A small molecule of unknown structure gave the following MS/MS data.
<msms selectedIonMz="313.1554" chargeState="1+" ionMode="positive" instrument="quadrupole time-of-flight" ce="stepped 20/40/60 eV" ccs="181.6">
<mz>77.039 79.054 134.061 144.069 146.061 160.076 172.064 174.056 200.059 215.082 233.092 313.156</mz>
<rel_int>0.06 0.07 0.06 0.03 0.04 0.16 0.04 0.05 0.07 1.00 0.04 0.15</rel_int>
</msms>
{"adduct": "[M+H]+", "formula": "C18H20N2O3", "smiles": "COc1cccc(-c2nc(C(=O)OC3(C4CC4)CC3)c(C)[nH]2)c1"}
